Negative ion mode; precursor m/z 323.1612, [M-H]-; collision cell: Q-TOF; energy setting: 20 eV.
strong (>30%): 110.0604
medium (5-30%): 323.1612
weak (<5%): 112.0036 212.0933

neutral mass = 324.1685
formula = C16H24N2O5
groups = carboxylic acid, amide
smiles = c1(C(=O)NC2(C(=O)O)CC(OCC)C2(C)C)cc(C(C)C)on1
